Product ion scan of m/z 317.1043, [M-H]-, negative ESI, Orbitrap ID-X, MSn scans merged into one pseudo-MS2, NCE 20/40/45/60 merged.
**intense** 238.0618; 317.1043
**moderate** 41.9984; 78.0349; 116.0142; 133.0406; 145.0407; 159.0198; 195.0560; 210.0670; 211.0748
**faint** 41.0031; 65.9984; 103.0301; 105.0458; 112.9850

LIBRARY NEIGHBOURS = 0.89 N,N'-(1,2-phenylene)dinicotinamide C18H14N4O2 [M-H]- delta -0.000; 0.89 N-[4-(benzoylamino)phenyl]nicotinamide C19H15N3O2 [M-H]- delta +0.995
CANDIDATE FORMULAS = C18H14N4O2 (-0.3 ppm), C10H24ClN2O5P (+1.4 ppm), C13H17F3N4S (-3.2 ppm), C12H20Cl2N6 (-3.4 ppm), C8H20FN4O6P (+3.5 ppm); 32 CHNOPSFCl formulas within 5 ppm
FORMULA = C18H14N4O2
SMILES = O=C(Nc1ccccc1NC(=O)c1ccncc1)c1ccncc1
NAME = N,N'-(1,2-Phenylene)diisonicotinamide
